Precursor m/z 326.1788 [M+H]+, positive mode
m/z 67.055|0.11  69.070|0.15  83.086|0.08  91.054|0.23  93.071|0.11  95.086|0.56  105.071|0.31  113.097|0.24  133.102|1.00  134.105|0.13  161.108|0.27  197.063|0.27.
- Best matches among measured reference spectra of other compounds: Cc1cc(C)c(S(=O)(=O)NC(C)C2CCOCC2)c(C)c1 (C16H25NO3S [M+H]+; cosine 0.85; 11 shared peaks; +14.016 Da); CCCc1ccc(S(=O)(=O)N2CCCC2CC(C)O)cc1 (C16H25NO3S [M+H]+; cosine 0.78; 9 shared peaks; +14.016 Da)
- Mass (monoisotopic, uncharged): 325.1712
- Give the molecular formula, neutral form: C17H27NO3S
- Top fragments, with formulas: 197.063 C10H13O2S+; 133.102 C10H13+; 95.086 C7H11+
- Contained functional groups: sulfonamide; benzene ring
- Deduced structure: CC(NS(=O)(=O)c1ccc(C(C)(C)C)cc1)C1CCOCC1
- MS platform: Bruker timsTOF Pro 2
- Which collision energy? 40 eV
- CCS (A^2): 178.2
